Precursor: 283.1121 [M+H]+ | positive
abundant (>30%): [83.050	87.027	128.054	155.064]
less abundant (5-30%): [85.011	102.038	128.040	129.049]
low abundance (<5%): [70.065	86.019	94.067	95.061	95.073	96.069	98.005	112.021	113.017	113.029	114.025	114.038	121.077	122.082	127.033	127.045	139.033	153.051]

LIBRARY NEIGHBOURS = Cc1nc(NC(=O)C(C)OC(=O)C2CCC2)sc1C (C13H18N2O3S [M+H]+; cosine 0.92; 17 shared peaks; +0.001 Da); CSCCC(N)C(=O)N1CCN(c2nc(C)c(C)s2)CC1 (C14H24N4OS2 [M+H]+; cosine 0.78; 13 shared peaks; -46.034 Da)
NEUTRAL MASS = 282.1038
CANDIDATE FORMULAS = C10H19FN2O4S (-0.5 ppm), C11H12F2N6O (+2.7 ppm), C13H18N2O3S (+3.6 ppm), C13H18F4S (-6.1 ppm), C10H16F2N2O5 (+7.4 ppm); 31 CHNOPSFCl formulas within 10 ppm
FORMULA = C13H18N2O3S
FRAGMENTS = 155.064 C7H11N2S+; 153.051 C7H9N2S+; 129.049 C5H9N2S+; 128.040 C5H8N2S+; 127.033 C5H7N2S+; 114.038 C5H8NS+; 113.029 C5H7NS+; 83.050 C5H7O+
SMILES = Cc1nc(NC(=O)C(C)OC(=O)C2CC2C)sc1C
INSTRUMENT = Bruker timsTOF Pro 2
COLLISION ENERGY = 60 eV
CCS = 166.9
